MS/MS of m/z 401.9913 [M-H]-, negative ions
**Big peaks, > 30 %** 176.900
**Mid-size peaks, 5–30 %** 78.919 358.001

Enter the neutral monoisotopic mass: 402.9990. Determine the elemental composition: C17H14BrN3O2S. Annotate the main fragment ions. 358.001 C16H13BrN3S-; 176.900 C2BrN3S-; 78.919 Br-. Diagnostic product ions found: 78.919 = bromide. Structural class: Triazoles. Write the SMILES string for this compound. c1cc(C2CC2)c2ccccc2c1-n1c(Br)nnc1SCC(=O)O. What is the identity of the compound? Lesinurad. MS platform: Orbitrap ID-X. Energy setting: NCE 20%.
